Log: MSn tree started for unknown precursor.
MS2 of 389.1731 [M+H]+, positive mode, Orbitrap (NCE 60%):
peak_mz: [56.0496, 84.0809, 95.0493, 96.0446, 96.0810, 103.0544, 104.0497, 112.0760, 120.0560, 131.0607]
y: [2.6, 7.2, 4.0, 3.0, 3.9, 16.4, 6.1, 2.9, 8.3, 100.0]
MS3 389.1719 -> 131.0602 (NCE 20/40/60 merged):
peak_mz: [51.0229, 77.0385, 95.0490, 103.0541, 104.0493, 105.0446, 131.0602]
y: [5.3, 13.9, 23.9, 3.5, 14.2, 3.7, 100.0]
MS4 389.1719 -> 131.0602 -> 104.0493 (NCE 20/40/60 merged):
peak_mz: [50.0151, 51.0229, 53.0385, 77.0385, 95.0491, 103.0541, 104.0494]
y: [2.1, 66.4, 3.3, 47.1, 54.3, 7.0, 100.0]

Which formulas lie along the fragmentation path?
C21H21N6O2+ -(C13H14N4O2)-> C8H7N2+ -(CHN)-> C7H6N+
FORMULA	C21H20N6O2
SMILES	O=C(Cn1ncc2ccccc21)N1CCC(c2nc(-c3ccccn3)no2)CC1
